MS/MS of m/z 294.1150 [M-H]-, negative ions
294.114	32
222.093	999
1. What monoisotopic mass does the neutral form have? 295.1220
2. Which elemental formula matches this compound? C15H18FNO4
3. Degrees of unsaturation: 7
4. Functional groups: carboxylic acid, amide, benzene ring, aryl fluoride
5. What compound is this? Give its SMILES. OC(=O)CCN(CC1CCCO1)C(=O)c1cccc(F)c1
6. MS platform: Bruker timsTOF Pro 2
7. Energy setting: 20 eV
8. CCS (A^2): 179.2
